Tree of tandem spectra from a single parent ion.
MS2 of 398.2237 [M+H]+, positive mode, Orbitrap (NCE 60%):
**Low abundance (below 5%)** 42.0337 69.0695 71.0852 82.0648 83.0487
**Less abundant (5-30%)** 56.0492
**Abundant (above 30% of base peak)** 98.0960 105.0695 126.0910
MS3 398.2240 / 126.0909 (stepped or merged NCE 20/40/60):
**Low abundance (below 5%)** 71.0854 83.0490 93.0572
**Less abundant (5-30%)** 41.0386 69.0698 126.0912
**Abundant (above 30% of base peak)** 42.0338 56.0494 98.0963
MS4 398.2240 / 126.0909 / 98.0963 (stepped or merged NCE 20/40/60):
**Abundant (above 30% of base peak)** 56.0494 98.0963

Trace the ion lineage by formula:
C23H29FN3O2+, minus C16H17FN2O gives C7H12NO+, minus CO gives C6H12N+
{"formula": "C23H28FN3O2", "name": "N1-(3-FLUORO-4-METHYLPHENYL)-4-METHYL-N4-[(4-METHYLPHENYL)METHYL]PIPERIDINE-1,4-DICARBOXAMIDE", "smiles": "Cc1ccc(CNC(=O)C2(C)CCN(C(=O)Nc3ccc(C)c(F)c3)CC2)cc1"}
